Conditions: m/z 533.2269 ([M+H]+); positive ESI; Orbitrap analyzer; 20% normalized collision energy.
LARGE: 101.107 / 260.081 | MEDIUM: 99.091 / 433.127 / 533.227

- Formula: C29H27F3N6O
- Inferred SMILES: Cc1ccc(C(=O)Nc2ccc(CN3CCN(C)CC3)c(C(F)(F)F)c2)cc1C#Cc1cnc2[nH]ncc2c1
